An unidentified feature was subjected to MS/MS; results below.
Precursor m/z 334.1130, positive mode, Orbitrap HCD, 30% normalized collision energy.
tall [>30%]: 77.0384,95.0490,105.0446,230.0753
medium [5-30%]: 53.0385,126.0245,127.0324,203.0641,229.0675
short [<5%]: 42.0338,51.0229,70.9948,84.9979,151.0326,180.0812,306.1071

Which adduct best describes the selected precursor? [M]+
Which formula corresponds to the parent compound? C18H16N5S+
What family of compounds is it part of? Azoles / Tetrazoles
Putative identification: Thiazolyl Blue cation
Structure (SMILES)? Cc1nc(-[n+]2nc(-c3ccccc3)nn2-c2ccccc2)sc1C
